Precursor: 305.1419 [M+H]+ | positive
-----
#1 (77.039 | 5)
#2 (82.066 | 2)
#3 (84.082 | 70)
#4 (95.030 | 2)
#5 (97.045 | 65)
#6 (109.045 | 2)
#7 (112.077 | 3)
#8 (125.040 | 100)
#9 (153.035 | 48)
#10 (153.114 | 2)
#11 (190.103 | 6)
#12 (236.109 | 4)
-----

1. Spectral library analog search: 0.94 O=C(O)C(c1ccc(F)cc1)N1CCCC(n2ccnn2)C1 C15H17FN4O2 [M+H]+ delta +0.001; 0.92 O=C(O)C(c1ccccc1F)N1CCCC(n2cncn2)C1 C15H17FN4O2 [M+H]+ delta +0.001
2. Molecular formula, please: C15H17FN4O2
3. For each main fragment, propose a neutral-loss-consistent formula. 190.103 C12H13FN+, 153.035 C8H6FO2+, 125.040 C7H6FO+, 97.045 C6H6F+, 84.082 C5H10N+
4. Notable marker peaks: 84.082 = tetrahydropyridinium (piperidine type)
5. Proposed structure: O=C(O)C(c1ccc(F)cc1)N1CCCC(n2cncn2)C1
6. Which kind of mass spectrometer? Bruker timsTOF Pro 2
7. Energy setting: 40 eV
